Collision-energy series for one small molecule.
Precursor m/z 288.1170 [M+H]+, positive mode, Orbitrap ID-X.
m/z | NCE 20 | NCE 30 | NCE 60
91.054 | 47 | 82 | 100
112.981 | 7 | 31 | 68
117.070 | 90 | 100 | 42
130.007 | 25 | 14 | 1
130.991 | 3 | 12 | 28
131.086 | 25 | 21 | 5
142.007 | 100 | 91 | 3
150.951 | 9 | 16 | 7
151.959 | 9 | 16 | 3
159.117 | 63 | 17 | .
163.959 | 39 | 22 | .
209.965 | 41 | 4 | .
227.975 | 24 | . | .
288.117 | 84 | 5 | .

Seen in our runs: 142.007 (C4H4N3OS+) tops the low-energy scan, 91.054 (C7H7+) tops the high-energy scan.
Assigned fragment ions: 159.117 C12H15+; 142.007 C4H4N3OS+; 131.086 C10H11+; 130.007 C3H4N3OS+; 117.070 C9H9+; 112.981 C3HN2OS+; 91.054 C7H7+
Q: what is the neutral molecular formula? C15H17N3OS
Can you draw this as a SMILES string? O=C(c1cnsn1)N1CCCC1CCc1ccccc1
